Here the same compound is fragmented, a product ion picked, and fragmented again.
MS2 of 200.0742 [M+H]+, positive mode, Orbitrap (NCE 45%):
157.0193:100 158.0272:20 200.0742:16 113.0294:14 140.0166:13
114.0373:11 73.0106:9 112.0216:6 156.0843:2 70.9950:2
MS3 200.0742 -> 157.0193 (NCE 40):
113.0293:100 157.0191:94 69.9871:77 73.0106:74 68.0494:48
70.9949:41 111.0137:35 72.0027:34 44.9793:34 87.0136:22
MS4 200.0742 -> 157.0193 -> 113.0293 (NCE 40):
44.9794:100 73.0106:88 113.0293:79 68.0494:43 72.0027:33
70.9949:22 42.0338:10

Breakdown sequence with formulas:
C9H14NO2S+ -(C3H7)-> C6H7NO2S+ -(CO2)-> C5H7NS+
Formula: C9H13NO2S
Smiles: Cc1nc(CC(C)C)sc1C(=O)O
